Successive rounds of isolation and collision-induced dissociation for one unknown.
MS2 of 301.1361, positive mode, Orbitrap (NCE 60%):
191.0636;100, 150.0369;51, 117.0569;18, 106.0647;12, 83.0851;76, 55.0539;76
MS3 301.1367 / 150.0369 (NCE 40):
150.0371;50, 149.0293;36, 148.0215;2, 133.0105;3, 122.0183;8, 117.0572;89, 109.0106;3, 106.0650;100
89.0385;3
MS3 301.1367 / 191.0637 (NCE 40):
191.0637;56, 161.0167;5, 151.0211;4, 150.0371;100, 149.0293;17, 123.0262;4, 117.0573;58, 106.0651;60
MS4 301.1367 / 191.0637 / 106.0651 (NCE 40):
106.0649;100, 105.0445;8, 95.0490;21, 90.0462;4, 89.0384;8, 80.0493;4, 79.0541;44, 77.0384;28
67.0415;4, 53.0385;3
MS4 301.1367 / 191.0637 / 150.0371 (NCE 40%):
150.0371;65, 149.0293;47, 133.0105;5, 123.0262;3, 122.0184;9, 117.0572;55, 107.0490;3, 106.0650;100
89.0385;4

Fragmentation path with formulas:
C17H21N2OS+, minus C7H10O gives C10H11N2S+, minus C3H3NS gives C7H8N+
C17H21N2OS+, minus C7H10O gives C10H11N2S+, minus C2H3N gives C8H8NS+
{"adduct": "[M+H]+", "formula": "C17H20N2OS", "smiles": "C1CCCCC1C(=O)Nc1cccc(-c2csc(C)n2)c1"}
